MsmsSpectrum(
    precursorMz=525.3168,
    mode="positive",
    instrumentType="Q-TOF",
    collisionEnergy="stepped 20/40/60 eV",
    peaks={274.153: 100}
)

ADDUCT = [2M+Na]+
FORMULA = C13H21N3O2
FRAGMENTS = 274.153 C13H21N3NaO2+
RDBE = 5
